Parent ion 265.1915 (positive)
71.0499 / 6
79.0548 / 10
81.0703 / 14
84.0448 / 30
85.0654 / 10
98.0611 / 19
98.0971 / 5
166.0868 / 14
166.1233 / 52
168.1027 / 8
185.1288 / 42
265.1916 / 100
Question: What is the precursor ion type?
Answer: [M+H-H2O]+
Question: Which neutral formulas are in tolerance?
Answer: C15H26N2O3 (+1.6 ppm), C12H27FN2O4 (-2.5 ppm), C9H27N6O2P (+5.2 ppm), C8H23FN8O2 (+7.0 ppm), C13H23FN6 (-7.2 ppm); 10 CHNOPSFCl formulas within 10 ppm
Question: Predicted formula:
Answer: C15H26N2O3
Question: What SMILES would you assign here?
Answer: O=C1CCC(NCC2(O)CCCC2)C(C2CCCO2)N1
Question: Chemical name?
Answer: rac-(5R,6R)-5-{[(1-hydroxycyclopentyl)methyl]amino}-6-(oxolan-2-yl)piperidin-2-one
Question: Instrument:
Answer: Bruker timsTOF Pro 2
Question: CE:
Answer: 20/40/60 eV combined
Question: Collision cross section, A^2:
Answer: 160.7
